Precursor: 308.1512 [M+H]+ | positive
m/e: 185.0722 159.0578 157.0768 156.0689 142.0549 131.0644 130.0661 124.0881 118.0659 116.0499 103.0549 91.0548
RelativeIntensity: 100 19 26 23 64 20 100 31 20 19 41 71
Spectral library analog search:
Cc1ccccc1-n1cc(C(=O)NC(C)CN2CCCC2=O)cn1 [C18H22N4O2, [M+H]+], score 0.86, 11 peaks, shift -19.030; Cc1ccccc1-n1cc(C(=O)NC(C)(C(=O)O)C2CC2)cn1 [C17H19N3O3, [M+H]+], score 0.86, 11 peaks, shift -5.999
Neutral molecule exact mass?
307.1433
From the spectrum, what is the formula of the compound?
C17H17N5O
Does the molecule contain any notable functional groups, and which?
amide, benzene ring, pyrazole, pyrimidine
Proposed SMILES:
CCc1ncc(NC(=O)c2cnn(-c3ccccc3C)c2)cn1
What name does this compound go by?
N-(2-ethylpyrimidin-5-yl)-1-(2-methylphenyl)-1H-pyrazole-4-carboxamide
Instrument:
Bruker timsTOF Pro 2
Collision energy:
60 eV
Collision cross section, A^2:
184.3
